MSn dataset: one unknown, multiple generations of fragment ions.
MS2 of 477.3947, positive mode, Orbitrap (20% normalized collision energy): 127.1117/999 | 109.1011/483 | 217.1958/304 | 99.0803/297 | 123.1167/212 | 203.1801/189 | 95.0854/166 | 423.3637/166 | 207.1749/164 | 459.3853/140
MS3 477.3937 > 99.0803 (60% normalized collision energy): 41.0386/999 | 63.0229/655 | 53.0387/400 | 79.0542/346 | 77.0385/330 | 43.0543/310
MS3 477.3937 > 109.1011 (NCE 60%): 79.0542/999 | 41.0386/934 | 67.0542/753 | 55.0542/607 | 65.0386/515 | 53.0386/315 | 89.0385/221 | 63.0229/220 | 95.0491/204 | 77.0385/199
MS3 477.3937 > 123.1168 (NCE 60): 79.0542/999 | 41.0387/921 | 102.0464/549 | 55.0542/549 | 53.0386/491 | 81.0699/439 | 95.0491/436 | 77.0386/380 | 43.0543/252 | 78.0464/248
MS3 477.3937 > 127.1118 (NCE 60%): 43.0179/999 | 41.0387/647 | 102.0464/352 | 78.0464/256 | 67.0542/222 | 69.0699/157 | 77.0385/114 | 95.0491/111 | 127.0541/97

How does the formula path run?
C30H53O4+ -(C24H42O3)-> C6H11O+
C30H53O4+ -(C22H40O4)-> C8H13+
C30H53O4+ -(C21H38O4)-> C9H15+
C30H53O4+ -(C22H38O3)-> C8H15O+
Question: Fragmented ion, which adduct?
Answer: [M+H]+
Question: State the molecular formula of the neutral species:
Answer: C30H52O4
Question: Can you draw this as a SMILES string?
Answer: CC1(C)CCCC(C)(C2CCC3(C)C2C(O)CC2C4(C)CCC(O)C(C)(C)C4C(O)CC23C)O1
Question: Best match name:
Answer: Panaxatriol
